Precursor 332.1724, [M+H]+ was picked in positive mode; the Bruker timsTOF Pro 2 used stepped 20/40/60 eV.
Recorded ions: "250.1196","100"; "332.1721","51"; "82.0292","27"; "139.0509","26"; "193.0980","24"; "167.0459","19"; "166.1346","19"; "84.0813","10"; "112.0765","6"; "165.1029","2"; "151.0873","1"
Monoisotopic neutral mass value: 331.1644. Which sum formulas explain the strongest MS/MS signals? 250.1196 C12H16N3O3+; 167.0459 C7H7N2O3+; 166.1346 C9H16N3+; 139.0509 C6H7N2O2+; 82.0292 C4H4NO+. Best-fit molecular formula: C16H21N5O3. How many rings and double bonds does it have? 9. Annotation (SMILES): Cc1cnn(CC2CCCN2C(=O)Cn2ccc(=O)n(C)c2=O)c1.
